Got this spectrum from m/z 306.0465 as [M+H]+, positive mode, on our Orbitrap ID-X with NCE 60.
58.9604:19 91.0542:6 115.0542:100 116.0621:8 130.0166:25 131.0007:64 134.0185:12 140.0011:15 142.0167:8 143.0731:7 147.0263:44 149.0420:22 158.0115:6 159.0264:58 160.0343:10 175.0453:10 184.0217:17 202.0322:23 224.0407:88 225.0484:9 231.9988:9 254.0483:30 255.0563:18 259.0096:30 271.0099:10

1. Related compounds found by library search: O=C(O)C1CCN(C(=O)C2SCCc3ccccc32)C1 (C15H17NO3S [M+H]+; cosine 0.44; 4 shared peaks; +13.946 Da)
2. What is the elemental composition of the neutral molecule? C14H12ClN3OS
3. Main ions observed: 175.0453 C10H9NS+, 160.0343 C10H8S+, 159.0264 C10H7S+, 149.0420 C9H9S+, 147.0263 C9H7S+, 140.0011 C5H3ClN3+, 134.0185 C8H6S+, 130.0166 C4H5ClN3+
4. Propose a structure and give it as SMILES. OC(CNc1ncc(Cl)cn1)c1csc2ccccc12
